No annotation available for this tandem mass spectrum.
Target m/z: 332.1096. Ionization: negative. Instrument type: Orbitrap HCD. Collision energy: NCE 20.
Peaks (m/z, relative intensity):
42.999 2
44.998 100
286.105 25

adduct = [M+HCOO]-
neutral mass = 287.1118
precursor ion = C19H15BNO4-
fragments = 286.105 C18H13BNO2-
neutral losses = CH2O2 (formic acid from the adduct) to 286.105
formula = C18H14BNO2
rdbe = 13
groups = benzene ring, indole
smiles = OB(O)c1ccc(-n2c3ccccc3c3ccccc32)cc1
